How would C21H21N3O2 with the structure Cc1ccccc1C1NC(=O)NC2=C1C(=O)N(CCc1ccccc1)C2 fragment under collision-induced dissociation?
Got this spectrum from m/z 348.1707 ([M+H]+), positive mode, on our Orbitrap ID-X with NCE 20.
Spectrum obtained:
Peak m/z|height
256.1081|100
348.1698|67
239.1057|41
196.0632|12
96.0804|8
205.1445|7
305.1649|6
105.0695|5
